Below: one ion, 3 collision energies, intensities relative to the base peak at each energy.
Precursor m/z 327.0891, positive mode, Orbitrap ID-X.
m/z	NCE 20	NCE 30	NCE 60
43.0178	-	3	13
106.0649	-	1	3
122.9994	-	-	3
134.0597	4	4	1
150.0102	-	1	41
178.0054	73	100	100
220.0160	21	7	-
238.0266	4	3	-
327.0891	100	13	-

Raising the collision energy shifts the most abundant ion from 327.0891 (C18H16ClN2O2+) to 178.0054 (C9H5ClNO+).
Q: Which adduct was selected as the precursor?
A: [M+H]+
Q: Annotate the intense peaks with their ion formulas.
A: 220.0160 C11H7ClNO2+; 178.0054 C9H5ClNO+; 150.0102 C8H5ClN+; 43.0178 C2H3O+
Q: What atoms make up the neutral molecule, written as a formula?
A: C18H15ClN2O2
Q: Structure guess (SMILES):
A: c1ccccc1N(C)C(=O)c1c(-c2ccccc2Cl)noc1C
